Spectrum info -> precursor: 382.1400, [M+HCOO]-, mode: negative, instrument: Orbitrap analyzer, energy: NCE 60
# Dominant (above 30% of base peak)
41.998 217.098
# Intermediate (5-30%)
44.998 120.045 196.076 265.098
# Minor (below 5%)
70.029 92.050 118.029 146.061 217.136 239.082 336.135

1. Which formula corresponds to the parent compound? C19H19N3O3
2. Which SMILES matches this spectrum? O=C1CCN(C(=O)c2ccc(C(=O)Nc3ccccc3)cc2)CCN1
